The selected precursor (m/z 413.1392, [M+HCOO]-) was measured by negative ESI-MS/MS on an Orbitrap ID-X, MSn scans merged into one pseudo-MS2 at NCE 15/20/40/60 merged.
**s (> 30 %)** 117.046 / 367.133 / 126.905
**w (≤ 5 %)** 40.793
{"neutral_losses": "CH2O2 (formic acid from the adduct) to 367.133", "formula": "C20H21ClN4O", "smiles": "Cc1ccc(Cl)cc1N1CCC(CNC(=O)c2c[nH]c3ncccc23)C1"}
